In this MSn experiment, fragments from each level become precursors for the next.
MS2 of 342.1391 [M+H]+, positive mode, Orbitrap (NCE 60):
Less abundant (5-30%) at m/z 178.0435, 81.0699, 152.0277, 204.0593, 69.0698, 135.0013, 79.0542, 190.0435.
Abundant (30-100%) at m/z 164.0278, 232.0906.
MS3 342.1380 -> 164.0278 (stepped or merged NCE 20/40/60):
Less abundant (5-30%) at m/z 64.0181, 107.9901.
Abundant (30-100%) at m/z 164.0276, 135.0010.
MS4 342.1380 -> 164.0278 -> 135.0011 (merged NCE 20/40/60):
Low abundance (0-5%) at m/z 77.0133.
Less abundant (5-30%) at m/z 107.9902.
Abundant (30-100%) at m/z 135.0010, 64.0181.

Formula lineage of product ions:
C17H20N5OS+ -(C10H14N2O)-> C7H6N3S+ -(CH3N)-> C6H3N2S+
Formula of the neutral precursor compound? C17H19N5OS
Translate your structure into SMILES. Cc1ccc(OCC2CCN(c3ncnc4sccc34)CC2)nn1
